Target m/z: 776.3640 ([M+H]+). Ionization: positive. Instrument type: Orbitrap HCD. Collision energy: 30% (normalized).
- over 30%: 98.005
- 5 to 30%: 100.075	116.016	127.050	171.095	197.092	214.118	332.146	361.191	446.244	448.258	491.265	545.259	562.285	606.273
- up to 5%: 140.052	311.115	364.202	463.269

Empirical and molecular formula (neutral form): C40H53N7O5S2. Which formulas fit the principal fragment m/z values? 214.118 C9H16N3O3+, 100.075 C5H10NO+, 98.005 C4H4NS+. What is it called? Cobicistat. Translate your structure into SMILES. CC(C)c1nc(CN(C)C(=O)NC(CCN2CCOCC2)C(=O)NC(CCC(Cc2ccccc2)NC(=O)OCc2cncs2)Cc2ccccc2)cs1.
